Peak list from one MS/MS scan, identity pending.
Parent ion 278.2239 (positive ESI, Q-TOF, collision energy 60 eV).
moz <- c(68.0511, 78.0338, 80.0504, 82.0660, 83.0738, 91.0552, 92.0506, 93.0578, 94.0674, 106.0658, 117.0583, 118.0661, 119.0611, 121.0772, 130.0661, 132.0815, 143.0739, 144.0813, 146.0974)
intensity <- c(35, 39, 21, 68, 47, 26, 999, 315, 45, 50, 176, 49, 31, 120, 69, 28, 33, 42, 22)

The [M+H]+ assignment implies a neutral mass of 278.2239 - 1.0073 = 277.2166 Da.
6 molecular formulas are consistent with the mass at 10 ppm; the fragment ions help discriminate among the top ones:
C13H28FN3O2 +0.2 ppm, 4%
C14H32NO2P -1.6 ppm, 2%
C16H27N3O +4.4 ppm, 90%
C13H31N3OS -7.8 ppm, 2%
C9H24FN9 +9.9 ppm, 30%
Most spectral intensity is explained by C16H27N3O; it sits at +4.4 ppm with RDBE 5.
The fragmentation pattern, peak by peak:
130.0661 C9H8N+, loss of C7H20N2O
121.0772 C7H9N2+, loss of C9H19NO
118.0661 C8H8N+, loss of C8H20N2O
117.0583 C8H7N+, loss of C8H21N2O
106.0658 C7H8N+, loss of C9H20N2O
94.0674 C6H8N+, loss of C10H20N2O
92.0506 C6H6N+, loss of C10H22N2O
83.0738 C5H9N+, loss of C11H19N2O
82.0660 C5H8N+, loss of C11H20N2O
The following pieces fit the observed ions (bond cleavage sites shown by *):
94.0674 *Cc1ccccn1
92.0506 *Cc1ccccn1
83.0738 *C1CCN(*)CC1
82.0660 *C1CCN(*)CC1
The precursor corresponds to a C16H27N3O species with structure CCC(C)(O)CNC1CCN(Cc2ccccn2)CC1.
